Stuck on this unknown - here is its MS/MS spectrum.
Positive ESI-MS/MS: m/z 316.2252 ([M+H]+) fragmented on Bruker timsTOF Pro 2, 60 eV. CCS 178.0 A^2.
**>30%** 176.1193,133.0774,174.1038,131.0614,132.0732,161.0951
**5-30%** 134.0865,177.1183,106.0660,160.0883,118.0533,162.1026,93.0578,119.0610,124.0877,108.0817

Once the [M+H]+ adduct is accounted for, M = 316.2252 - 1.0073 = 315.2179 Da.
Against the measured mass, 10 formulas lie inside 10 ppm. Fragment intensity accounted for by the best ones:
C13H26FN7O -1.2 ppm, 37%
C16H25N7 +2.5 ppm, 83%
C15H30ClN5 -3.3 ppm, 13%
C20H29NO2 -6.0 ppm, 44%
C13H29N7S -8.2 ppm, 24%
Assigning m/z 133.0774 as C8H9N2+ works for C16H25N7; the same peak has no subformula in C20H29NO2.
Final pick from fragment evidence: C16H25N7, at +2.5 ppm, RDBE 8.
The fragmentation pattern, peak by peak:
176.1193 C10H14N3+, loss of C6H12N4
174.1038 C10H12N3+, loss of C6H14N4
162.1026 C9H12N3+, loss of C7H14N4
161.0951 C9H11N3+, loss of C7H15N4
160.0883 C9H10N3+, loss of C7H16N4
134.0865 C8H10N2+, loss of C8H16N5
133.0774 C8H9N2+, loss of C8H17N5
131.0614 C8H7N2+, loss of C8H19N5
118.0533 C7H6N2+, loss of C9H20N5
Cleaved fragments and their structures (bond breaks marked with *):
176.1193 *CCCC(*)c1ccc(N(C)C)nn1
174.1038 *CCCC(*)c1ccc(N(C)C)nn1
161.0951 *CN1CCCC1c1ccc(*)nn1
160.0883 *CN1CCCC1c1ccc(*)nn1
Result: 6-{1-[(4-ethyl-5-methyl-4H-1,2,4-triazol-3-yl)methyl]pyrrolidin-2-yl}-N,N-dimethylpyridazin-3-amine | C16H25N7 | CCn1c(C)nnc1CN1CCCC1c1ccc(N(C)C)nn1
